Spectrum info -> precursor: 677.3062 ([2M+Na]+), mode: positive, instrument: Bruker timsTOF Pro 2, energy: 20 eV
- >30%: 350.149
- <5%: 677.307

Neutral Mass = 327.1583
Formula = C18H21N3O3
